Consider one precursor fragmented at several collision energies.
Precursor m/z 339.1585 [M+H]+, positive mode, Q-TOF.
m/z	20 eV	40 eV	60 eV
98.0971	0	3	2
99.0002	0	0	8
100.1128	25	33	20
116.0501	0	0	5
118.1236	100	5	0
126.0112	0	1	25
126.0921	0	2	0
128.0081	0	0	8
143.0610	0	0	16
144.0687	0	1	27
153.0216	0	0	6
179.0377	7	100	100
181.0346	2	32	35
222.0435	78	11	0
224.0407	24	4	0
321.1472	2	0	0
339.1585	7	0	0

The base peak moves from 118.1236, C6H16NO+, at the lowest energy to 179.0377, C9H8ClN2+, at the highest.
Fragments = 222.0435 C10H9ClN3O+; 179.0377 C9H8ClN2+; 144.0687 C9H8N2+; 143.0610 C9H7N2+; 118.1236 C6H16NO+; 100.1128 C6H14N+
Formula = C16H23ClN4O2
Smiles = c1(C(C)NC(=O)N(CC)CC(C)(C)O)nc2cc(Cl)ccc2[nH]1
